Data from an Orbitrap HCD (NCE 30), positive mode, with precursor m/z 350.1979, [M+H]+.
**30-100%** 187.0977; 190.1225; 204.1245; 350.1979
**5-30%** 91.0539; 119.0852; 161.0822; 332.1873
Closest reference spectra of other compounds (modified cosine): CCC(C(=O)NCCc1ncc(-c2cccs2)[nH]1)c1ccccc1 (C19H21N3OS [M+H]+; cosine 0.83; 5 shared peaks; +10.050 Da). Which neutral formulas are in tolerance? C14H28ClF4N3 (-0.5 ppm), C20H23N5O (+1.0 ppm), C18H28N3O2P (-3.7 ppm), C16H31NO5S (-4.8 ppm), C19H27NO5 (+4.9 ppm); 16 CHNOPSFCl formulas within 5 ppm. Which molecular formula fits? C20H23N5O. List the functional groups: amide, benzene ring. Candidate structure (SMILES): c1ccn(-c2ccc(NCCNC(=O)C(CC)c3ccccc3)nn2)c1.
